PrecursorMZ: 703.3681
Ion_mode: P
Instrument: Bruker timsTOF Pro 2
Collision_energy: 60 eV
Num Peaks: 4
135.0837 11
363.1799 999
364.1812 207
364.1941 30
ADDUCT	[2M+Na]+
FORMULA	C19H24N4O2
